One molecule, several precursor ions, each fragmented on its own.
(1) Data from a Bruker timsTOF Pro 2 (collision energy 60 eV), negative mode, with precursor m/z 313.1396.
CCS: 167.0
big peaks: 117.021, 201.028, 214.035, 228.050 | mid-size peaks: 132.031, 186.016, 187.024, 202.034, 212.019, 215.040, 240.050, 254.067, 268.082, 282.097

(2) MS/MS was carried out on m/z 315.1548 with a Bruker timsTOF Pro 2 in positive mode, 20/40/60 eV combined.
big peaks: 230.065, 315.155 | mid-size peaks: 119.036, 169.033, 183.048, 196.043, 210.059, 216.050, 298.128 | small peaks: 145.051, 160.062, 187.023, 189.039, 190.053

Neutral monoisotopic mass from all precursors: 314.1469 from 313.1396 as [M-H]-, 314.1475 from 315.1548 as [M+H]+.
Q: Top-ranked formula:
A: C13H17F3N6
Q: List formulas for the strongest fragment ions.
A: from the [M+H]+ precursor, 298.128 C13H15F3N5+; 230.065 C8H7F3N5+; 216.050 C7H5F3N5+; 169.033 C6H3F2N4+; 119.036 C5H3N4+
Q: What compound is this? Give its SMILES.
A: CC1CCN(c2nc(C(F)(F)F)nc3[nH]cnc23)CC1CN
